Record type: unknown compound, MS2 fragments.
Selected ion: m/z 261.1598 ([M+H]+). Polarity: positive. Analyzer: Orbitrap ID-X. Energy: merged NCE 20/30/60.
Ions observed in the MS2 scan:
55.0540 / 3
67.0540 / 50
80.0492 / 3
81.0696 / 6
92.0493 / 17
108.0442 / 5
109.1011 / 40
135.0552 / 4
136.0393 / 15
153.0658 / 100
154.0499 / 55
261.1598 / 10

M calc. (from [M+H]+): 261.1598 - 1.0073 = 260.1525 Da
Exam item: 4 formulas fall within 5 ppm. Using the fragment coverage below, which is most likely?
C15H20N2O2 +0.2 ppm, 82%
C8H20N8S -2.5 ppm, 40%
C10H21ClN6 +3.5 ppm, 34%
C12H21FN2O3 -4.2 ppm, 34%
Annotation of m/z 108.0442 as C6H6NO+ requires C15H20N2O2; C8H20N8S cannot supply it.
Consensus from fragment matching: C15H20N2O2 (+0.2 ppm error, RDBE 7).
Annotated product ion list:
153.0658 C7H9N2O2+, loss of C8H12
136.0393 C7H6NO2+, loss of C8H15N
109.1011 C8H13+, loss of C7H8N2O2
92.0493 C6H6N+, loss of C9H15NO2
67.0540 C5H7+, loss of C10H14N2O2
The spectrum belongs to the C15H20N2O2 compound Cn1ccc(=O)c(C(=O)NC2CCCC3(CC3)C2)c1.
